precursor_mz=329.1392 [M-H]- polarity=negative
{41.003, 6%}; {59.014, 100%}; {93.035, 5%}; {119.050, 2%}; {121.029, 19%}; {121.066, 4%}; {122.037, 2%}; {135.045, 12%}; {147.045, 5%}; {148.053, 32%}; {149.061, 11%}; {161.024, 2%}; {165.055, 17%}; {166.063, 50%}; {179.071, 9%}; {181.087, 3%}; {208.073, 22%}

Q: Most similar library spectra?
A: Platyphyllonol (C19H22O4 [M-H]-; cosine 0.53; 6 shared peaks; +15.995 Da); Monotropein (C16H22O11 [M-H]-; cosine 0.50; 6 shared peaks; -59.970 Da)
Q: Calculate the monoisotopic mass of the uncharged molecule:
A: 330.1467
Q: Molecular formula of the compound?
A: C19H22O5
Q: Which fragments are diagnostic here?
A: 59.014 = acetate or sugar cross-ring ion
Q: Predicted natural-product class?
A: Shikimates and Phenylpropanoids; Diarylheptanoids; Linear diarylheptanoids
Q: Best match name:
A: 3-(4-hydroxy-3-methoxyphenyl)propyl 3-(4-hydroxyphenyl)propanoate
Q: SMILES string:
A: COc1cc(CCCOC(=O)CCc2ccc(O)cc2)ccc1O
Q: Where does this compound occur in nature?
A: Dendrobium plicatile
Q: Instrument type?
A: Orbitrap ID-X
Q: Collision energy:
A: NCE 60%
